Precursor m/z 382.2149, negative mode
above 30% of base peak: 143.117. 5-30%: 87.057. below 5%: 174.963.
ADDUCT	[M+HCOO]-
FORMULA	C18H28FN3O2
FRAGMENTS	143.117 C7H15N2O-, 87.057 C3H7N2O-
SMILES	CN(CC(=O)NC(C)(C)C)C(=O)NCC(C)(C)c1ccccc1F
INSTRUMENT	Bruker timsTOF Pro 2
COLLISION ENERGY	60 eV
CCS	188.9
